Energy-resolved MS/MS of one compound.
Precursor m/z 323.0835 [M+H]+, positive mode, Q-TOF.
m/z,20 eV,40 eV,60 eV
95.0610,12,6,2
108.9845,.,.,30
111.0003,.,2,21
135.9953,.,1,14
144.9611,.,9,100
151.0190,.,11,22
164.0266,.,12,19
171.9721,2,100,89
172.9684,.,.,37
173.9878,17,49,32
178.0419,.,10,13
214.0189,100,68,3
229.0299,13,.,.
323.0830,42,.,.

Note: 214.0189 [C10H10Cl2N+] is the top peak at low CE, replaced by 144.9611 [C6H3Cl2+] once the energy is high.
fragments: 229.0299 C10H11Cl2N2+, 214.0189 C10H10Cl2N+, 178.0419 C10H9ClN+, 173.9878 C7H6Cl2N+, 171.9721 C7H4Cl2N+, 164.0266 C9H7ClN+, 151.0190 C8H6ClN+, 144.9611 C6H3Cl2+
formula: C15H16Cl2N4
smiles: Clc1ccc(N2CCC(NCc3cncnc3)C2)c(Cl)c1
